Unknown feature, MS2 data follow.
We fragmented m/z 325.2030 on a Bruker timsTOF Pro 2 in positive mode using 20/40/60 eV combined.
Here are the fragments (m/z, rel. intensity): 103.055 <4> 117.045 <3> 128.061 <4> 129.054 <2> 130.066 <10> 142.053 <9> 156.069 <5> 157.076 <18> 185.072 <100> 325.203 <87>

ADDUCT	[M+H]+
NEUTRAL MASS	324.1950
PRECURSOR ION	C19H25N4O+
FRAGMENTS	185.072 C11H9N2O+, 157.076 C10H9N2+, 130.066 C9H8N+
FORMULA	C19H24N4O
RDBE	10
GROUPS	amide; tertiary amine; benzene ring; pyrrolidine; pyrazole
SMILES	Cc1cnn(-c2ccc(C(=O)NCC3CCN(C4CC4)C3)cc2)c1
